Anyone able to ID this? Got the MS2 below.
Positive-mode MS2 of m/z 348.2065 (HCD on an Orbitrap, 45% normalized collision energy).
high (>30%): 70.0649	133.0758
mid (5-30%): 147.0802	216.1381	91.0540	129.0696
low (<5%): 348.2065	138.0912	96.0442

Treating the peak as [M+H]+ leaves a neutral of 348.2065 - 1.0073 = 347.1992 Da.
5 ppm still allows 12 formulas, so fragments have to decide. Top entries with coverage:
C12H23F2N9O -0.4 ppm, 96%
C22H25N3O -1.6 ppm, 100%
C17H25F4N3 +2.2 ppm, 77%
C15H22FN9 +2.9 ppm, 82%
C19H26FN3O2 -4.8 ppm, 100%
Candidate C22H25N3O preferred (-1.6 ppm, RDBE 12); candidates such as C19H26FN3O2 achieve the same coverage only with more heteroatom kinds.
Reading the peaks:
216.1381 C14H18NO+, loss of C8H8N2
147.0802 C10H11O+, loss of C12H15N3
133.0758 C8H9N2+, loss of C14H17NO
91.0540 C7H7+, loss of C15H19N3O; benzyl/tropylium
70.0649 C4H8N+, loss of C18H18N2O; pyrrolinium (proline/pyrrolidine immonium)
Each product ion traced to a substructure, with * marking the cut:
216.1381 *C1CCN(C(=O)CCCc2ccccc2)C1
147.0802 *C(=O)CCCc1ccccc1
133.0758 *n1c(C)nc2ccccc21
91.0540 *Cc1ccccc1
The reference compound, Cc1nc2ccccc2n1C1CCN(C(=O)CCCc2ccccc2)C1, has the formula C22H25N3O.
Stereochemistry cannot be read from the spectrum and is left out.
